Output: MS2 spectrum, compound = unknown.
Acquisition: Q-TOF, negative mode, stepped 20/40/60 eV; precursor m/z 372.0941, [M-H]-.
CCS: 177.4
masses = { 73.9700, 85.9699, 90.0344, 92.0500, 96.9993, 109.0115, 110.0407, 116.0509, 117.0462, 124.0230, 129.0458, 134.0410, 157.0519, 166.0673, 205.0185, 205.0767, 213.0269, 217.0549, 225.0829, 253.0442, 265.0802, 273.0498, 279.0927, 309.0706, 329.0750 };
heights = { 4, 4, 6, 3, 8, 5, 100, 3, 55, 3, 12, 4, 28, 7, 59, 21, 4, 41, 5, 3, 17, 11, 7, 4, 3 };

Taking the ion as [M-H]-, the neutral mass is 372.0941 + 1.0073 = 373.1014 Da.
Elemental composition C17H16FN5O2S (+1.3 ppm, RDBE 12), picked from 117 formulas within 10 ppm.
Major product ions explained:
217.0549 C10H9N4S-, loss of C7H6FNO2
205.0185 C8H5N4OS-, loss of C9H10FNO
166.0673 C9H9FNO-, loss of C8H6N4OS
157.0519 C8H5N4-, loss of C9H10FNO2S
134.0410 C8H5FN-, loss of C9H10N4O2S
116.0509 C8H6N-, loss of C9H9FN4O2S
110.0407 C6H5FN-, loss of C11H10N4O2S
92.0500 C6H6N-, loss of C11H9FN4O2S
90.0344 C6H4N-, loss of C11H11FN4O2S
Likely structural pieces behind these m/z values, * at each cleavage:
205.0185 *S(=O)Cc1nnnn1-c1ccccc1
166.0673 *C(C)C(=O)Nc1ccccc1F
157.0519 *Cc1nnnn1-c1ccccc1
110.0407 *Nc1ccccc1F
We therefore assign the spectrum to c1ccccc1-n1nnnc1CS(=O)C(C)C(=O)Nc1ccccc1F, a compound of formula C17H16FN5O2S.
